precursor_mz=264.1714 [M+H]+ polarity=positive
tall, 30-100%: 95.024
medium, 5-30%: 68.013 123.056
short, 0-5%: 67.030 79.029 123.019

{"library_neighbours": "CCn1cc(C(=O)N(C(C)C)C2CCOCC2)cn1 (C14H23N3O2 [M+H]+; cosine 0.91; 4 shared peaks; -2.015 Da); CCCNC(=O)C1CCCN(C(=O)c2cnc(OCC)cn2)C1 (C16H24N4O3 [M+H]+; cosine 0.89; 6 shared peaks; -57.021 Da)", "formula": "C14H21N3O2", "groups": "amide", "smiles": "CCOc1cnc(C(=O)N2CCCCC(C)C2)cn1", "instrument": "Bruker timsTOF Pro 2", "collision_energy": "60 eV", "ccs": "161.0"}
